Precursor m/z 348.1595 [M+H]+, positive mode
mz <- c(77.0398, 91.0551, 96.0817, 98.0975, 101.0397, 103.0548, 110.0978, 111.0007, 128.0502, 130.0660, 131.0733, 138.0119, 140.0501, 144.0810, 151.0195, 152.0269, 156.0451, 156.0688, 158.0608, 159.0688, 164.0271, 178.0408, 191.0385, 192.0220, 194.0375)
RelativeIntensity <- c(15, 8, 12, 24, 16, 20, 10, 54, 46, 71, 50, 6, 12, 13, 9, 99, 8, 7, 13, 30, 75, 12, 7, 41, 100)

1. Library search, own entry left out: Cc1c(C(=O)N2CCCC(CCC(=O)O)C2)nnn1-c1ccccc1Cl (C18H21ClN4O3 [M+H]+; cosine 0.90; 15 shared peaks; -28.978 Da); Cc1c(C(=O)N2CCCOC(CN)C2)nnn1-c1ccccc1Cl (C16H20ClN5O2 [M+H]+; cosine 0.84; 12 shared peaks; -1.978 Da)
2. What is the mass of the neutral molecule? 347.1513
3. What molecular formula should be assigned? C17H22ClN5O
4. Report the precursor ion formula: C17H23ClN5O+
5. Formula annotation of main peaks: 111.0007 C6H4Cl+; 110.0978 C7H12N+; 98.0975 C6H12N+; 96.0817 C6H10N+; 77.0398 C6H5+
6. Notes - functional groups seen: amide, secondary amine, benzene ring, piperidine, aryl chloride
7. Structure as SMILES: CNCC1CCN(C(=O)c2nnn(-c3ccccc3Cl)c2C)CC1
8. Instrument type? Bruker timsTOF Pro 2
9. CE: 60 eV
10. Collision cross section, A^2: 182.7
